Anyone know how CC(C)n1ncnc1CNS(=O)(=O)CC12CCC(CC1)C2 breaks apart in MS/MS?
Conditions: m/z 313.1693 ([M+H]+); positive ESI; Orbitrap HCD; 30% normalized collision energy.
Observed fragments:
mz=67.0541 int=40 <C5H7+> | mz=81.0697 int=3 <C6H9+> | mz=97.0507 int=4 <C3H5N4+> | mz=109.1010 int=100 <C8H13+> | mz=112.0867 int=3 <C5H10N3+> | mz=124.0867 int=3 <C6H10N3+> | mz=138.1275 int=12 | mz=190.1337 int=8 | mz=207.1605 int=11 | mz=208.1444 int=2 | mz=271.1223 int=47 <C11H19N4O2S+> | mz=313.1692 int=40 <C14H25N4O2S+>
